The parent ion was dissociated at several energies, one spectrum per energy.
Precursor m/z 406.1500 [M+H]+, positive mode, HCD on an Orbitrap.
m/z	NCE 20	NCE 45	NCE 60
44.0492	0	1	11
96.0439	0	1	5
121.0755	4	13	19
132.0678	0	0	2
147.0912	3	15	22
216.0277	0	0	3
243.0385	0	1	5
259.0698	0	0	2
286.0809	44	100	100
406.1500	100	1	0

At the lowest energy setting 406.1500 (C22H21FN5S+) is the base peak; at the highest, 286.0809 (C15H13FN3S+) is.
Note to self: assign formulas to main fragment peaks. 286.0809 C15H13FN3S+; 147.0912 C9H11N2+; 121.0755 C7H9N2+; 44.0492 C2H6N+
Formula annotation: C22H20FN5S
Canonical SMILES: Cc1sc2ncnc(N3CCN(c4ccccn4)CC3)c2c1-c1ccc(F)cc1
Title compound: 1-[5-(4-fluorophenyl)-6-methylthieno[2,3-d]pyrimidin-4-yl]-4-(pyridin-2-yl)piperazine
